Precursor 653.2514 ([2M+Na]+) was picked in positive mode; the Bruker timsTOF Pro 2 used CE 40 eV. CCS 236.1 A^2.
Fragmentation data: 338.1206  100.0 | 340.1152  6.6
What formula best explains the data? C15H22FNO3S
